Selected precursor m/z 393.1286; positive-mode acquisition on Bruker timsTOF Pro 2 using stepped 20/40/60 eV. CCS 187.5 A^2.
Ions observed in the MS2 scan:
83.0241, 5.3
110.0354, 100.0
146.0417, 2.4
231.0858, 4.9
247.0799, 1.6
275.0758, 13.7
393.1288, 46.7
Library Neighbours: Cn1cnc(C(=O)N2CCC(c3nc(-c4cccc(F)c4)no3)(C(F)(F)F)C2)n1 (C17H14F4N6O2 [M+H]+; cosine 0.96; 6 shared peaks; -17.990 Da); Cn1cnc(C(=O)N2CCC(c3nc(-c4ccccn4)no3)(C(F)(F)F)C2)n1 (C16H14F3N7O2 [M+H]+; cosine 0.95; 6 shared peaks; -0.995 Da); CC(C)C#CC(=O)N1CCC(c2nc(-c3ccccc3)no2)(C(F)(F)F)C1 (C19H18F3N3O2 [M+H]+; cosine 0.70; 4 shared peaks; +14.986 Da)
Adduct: [M+H]+
Neutral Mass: 392.1209
Candidate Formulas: C17H15F3N6O2 (+1.2 ppm), C15H30Cl2O5S (+5.7 ppm), C19H22ClFN4S (-6.2 ppm), C12H13F5N10 (-8.1 ppm), C18H20F4O5 (-8.6 ppm); 160 CHNOPSFCl formulas within 10 ppm
Formula: C17H15F3N6O2
Groups: amide; benzene ring; pyrrolidine; trifluoromethyl
Smiles: Cn1cnc(C(=O)N2CCC(c3nc(-c4ccccc4)no3)(C(F)(F)F)C2)n1
